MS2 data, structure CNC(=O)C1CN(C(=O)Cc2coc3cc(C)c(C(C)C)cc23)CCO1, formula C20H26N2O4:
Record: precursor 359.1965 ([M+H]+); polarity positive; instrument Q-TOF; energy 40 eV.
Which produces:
- minor (0-5%): 159.118 [C12H15+] 171.044 [C11H7O2+] 115.055 [C9H7+]
- moderate (5-30%): 86.061 [C4H8NO+] 145.098 [C6H13N2O2+] 172.052 [C11H8O2+] 117.070 [C9H9+] 172.089 [C12H12O+]
- major (30-100%): 145.065 [C10H9O+] 215.107 [C14H15O2+] 173.060 [C11H9O2+] 187.112 [C13H15O+]
Ion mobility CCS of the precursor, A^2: 186.6
